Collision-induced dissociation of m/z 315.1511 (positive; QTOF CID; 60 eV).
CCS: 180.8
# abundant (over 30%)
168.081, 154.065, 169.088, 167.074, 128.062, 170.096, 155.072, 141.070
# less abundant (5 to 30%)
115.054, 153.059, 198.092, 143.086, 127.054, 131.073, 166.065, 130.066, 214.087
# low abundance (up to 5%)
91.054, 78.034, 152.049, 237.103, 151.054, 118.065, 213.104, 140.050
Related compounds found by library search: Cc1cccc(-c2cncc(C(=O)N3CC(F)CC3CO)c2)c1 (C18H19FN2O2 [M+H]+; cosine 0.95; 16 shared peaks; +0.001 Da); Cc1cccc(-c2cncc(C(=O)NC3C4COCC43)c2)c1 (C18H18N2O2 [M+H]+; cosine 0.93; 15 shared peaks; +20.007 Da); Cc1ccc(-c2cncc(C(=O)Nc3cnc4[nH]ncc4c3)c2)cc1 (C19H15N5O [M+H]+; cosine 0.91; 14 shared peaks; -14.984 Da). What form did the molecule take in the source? [M+H]+. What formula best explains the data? C18H19FN2O2. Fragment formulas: 170.096 C12H12N+, 169.088 C12H11N+, 168.081 C12H10N+, 155.072 C11H9N+, 154.065 C11H8N+. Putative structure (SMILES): Cc1ccc(-c2cncc(C(=O)N3CC(F)CC3CO)c2)cc1. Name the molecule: [(2S,4S)-4-fluoro-1-[5-(4-methylphenyl)pyridine-3-carbonyl]pyrrolidin-2-yl]methanol.
